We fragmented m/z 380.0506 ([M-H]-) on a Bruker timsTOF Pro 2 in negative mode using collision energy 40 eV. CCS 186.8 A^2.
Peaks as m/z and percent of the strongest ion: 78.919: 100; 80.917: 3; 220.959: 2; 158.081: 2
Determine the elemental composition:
C17H20BrNO4
Putative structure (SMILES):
O=C(O)CN(C(=O)C1CC1c1cccc(Br)c1)C1CCOCC1
